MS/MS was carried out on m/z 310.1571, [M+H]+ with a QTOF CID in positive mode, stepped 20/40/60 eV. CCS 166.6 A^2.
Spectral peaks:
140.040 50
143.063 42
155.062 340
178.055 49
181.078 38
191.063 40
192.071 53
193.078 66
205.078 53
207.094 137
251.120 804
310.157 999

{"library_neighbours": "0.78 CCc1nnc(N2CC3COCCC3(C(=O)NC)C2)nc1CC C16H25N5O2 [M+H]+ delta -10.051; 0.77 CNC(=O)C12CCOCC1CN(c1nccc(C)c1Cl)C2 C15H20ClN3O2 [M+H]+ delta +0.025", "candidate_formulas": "C15H20FN3O3 (+3.1 ppm), C13H22F3N3S (+3.8 ppm), C10H20F5N3O2 (+7.3 ppm); 29 CHNOPSFCl formulas within 10 ppm", "formula": "C15H20FN3O3", "fragments": "251.120 C13H16FN2O2+, 207.094 C11H12FN2O+, 205.078 C11H10FN2O+, 193.078 C10H10FN2O+, 155.062 C7H8FN2O+", "groups": "amide, methoxy, pyridine, pyrrolidine, aryl fluoride", "smiles": "CNC(=O)C12CCOCC1CN(c1nc(OC)ccc1F)C2", "name": "(3aR,7aR)-2-(3-fluoro-6-methoxypyridin-2-yl)-N-methyl-octahydropyrano[3,4-c]pyrrole-7a-carboxamide"}
